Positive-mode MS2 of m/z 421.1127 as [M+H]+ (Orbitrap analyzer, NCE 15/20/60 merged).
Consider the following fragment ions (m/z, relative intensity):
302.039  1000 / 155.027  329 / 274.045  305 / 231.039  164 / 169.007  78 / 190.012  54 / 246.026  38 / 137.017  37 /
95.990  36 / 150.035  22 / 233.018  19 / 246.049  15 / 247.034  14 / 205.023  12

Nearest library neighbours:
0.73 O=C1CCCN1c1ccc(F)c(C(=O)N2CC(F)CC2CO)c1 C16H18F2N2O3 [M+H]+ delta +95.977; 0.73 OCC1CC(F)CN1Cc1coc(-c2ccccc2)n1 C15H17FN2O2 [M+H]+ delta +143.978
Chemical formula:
C22H17FN4O2S
What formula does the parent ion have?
C22H18FN4O2S+
Proposed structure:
Cc1nc2c(=O)n(CC(=O)N3CCc4ccccc43)nc(-c3ccc(F)cc3)c2s1
